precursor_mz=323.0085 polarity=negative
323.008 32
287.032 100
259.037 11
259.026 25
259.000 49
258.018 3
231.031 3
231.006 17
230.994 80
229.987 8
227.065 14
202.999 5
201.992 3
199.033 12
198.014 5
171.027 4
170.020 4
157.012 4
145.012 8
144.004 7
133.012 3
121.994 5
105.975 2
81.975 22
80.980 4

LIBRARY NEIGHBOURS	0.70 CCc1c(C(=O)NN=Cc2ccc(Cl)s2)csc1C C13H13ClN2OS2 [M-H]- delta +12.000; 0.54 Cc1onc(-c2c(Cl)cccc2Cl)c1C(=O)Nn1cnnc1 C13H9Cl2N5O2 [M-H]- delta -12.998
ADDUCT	[M-H]-
NEUTRAL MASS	324.0158
FORMULA	C14H13ClN2OS2
NEUTRAL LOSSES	ClH (hydrogen chloride) to 287.032
SMILES	O=C(NN=Cc1ccc(Cl)s1)c1csc2c1CCCC2
INSTRUMENT	Orbitrap ID-X, MSn scans merged into one pseudo-MS2
COLLISION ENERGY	NCE 20/30/40/60 merged
